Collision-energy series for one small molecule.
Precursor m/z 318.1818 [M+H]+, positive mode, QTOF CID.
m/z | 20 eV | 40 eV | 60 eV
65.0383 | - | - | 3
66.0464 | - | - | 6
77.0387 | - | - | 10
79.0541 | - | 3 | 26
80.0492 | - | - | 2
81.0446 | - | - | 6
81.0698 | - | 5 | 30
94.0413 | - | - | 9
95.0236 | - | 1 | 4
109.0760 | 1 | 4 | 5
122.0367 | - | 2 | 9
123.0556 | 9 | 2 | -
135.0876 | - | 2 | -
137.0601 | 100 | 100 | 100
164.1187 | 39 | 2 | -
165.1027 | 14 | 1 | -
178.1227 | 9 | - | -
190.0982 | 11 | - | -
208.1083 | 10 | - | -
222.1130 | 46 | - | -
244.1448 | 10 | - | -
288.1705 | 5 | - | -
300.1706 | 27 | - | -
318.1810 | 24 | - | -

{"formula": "C17H23N3O3", "smiles": "CCc1oc(C(=O)NC2CCOC2c2cnn(CC)c2)cc1C"}
